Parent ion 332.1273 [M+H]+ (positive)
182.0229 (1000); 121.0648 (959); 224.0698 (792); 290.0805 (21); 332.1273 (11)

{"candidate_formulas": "C16H18ClN5O (+0.1 ppm), C15H18N5O2P (+0.6 ppm), C15H22ClNO5 (+4.1 ppm); 31 CHNOPSFCl formulas within 5 ppm", "formula": "C16H18ClN5O", "fragments": "224.0698 C9H11ClN5+, 182.0229 C6H5ClN5+, 121.0648 C8H9O+", "diagnostic_ions": "121.0648 = methoxybenzyl", "smiles": "COc1ccc(CNc2nc(Cl)nc3c2ncn3C(C)C)cc1", "instrument": "Orbitrap ID-X", "collision_energy": "NCE 30%"}
